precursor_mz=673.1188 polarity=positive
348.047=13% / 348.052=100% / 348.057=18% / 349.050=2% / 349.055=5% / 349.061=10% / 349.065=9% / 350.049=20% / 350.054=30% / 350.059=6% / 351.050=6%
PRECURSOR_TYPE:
[2M+Na]+
Determine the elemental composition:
C14H16ClN3O2S
Instrument:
Bruker timsTOF Pro 2
Which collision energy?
20 eV
CCS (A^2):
239.0
